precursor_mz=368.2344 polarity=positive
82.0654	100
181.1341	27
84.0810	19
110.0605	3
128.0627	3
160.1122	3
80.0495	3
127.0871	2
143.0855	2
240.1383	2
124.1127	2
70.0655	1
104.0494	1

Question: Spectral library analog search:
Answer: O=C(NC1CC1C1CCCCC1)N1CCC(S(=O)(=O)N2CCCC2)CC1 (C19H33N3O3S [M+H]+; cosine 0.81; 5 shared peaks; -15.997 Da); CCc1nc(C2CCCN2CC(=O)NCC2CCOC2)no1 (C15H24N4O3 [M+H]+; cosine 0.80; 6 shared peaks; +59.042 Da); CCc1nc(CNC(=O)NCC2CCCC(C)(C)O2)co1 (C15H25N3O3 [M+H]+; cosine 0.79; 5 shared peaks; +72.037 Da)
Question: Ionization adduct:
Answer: [M+H]+
Question: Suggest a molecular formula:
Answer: C22H29N3O2
Question: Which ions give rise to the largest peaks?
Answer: 181.1341 C10H17N2O+, 84.0810 C5H10N+, 82.0654 C5H8N+
Question: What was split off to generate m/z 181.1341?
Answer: C12H13NO
Question: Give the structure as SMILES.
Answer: CC(C)c1oc(C2CCCN2CC(=O)NCC2CC2)nc1-c1ccccc1
Question: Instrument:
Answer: Bruker timsTOF Pro 2
Question: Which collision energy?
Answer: 60 eV
